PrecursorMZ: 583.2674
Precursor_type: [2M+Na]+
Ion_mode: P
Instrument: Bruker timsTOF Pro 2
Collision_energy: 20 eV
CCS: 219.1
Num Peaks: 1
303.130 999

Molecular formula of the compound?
C12H19F3N2O2
